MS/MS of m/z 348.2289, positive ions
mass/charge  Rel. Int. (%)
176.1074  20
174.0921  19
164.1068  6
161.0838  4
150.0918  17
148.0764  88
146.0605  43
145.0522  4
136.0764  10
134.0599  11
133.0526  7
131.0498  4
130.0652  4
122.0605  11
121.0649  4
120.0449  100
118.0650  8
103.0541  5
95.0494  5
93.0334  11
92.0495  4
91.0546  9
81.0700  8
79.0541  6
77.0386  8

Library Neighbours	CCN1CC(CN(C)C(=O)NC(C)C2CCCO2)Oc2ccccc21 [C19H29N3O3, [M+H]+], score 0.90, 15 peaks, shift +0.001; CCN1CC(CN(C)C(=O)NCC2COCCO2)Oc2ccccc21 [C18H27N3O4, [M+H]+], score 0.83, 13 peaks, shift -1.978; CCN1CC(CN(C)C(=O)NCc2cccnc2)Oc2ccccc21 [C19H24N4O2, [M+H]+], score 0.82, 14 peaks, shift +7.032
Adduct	[M+H]+
Candidate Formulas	C16H30FN3O4 (-1.2 ppm), C19H29N3O3 (+2.1 ppm), C17H34NO4P (-2.7 ppm), C9H27F2N9O3 (+3.3 ppm); 20 CHNOPSFCl formulas within 10 ppm
Formula	C19H29N3O3
Rdbe	7
Smiles	CCN1CC(CN(C)C(=O)NC2CCC(O)CC2)Oc2ccccc21
Instrument	Bruker timsTOF Pro 2
Collision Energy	60 eV
Ccs	186.2
